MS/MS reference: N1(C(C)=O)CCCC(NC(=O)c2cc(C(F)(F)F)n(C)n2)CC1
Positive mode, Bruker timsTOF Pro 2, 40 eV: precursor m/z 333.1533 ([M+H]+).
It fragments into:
79.0556:4  81.0708:12  98.0973:100  111.0820:5  140.1072:30
176.0318:5  177.0282:42  274.1180:4  291.1425:3
CCS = 171.0
